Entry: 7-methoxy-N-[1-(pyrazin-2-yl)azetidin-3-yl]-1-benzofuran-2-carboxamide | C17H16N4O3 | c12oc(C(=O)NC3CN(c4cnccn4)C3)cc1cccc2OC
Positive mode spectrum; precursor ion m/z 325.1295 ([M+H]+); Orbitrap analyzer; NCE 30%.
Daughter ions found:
abundant [30-100%]: 134.0713 [C7H8N3+] 325.1297 [C17H17N4O3+]
less abundant [5-30%]: 108.0556 [C5H6N3+] 175.0391 [C10H7O3+] 307.1195 [C17H15N4O2+]
low abundance [0-5%]: 230.0816 [C13H12NO3+]
